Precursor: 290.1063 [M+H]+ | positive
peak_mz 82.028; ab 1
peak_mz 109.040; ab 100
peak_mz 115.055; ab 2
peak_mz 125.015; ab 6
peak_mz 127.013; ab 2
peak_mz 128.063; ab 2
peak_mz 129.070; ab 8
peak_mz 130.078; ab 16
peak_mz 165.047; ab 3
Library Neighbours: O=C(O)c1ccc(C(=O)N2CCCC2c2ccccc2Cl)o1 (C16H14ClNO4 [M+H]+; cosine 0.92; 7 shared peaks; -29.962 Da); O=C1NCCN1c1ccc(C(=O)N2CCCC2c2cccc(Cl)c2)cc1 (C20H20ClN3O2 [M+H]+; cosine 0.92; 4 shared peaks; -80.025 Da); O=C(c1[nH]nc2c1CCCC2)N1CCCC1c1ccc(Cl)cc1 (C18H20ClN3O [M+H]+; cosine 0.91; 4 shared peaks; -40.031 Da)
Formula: C15H16ClN3O
Diagnostic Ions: 125.015 = chlorobenzyl
Groups: amide; benzene ring; pyrrolidine; pyrazole; aryl chloride
Smiles: Cn1cc(C(=O)N2CCCC2c2ccc(Cl)cc2)cn1
Instrument: Bruker timsTOF Pro 2
Collision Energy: 40 eV
Ccs: 165.2
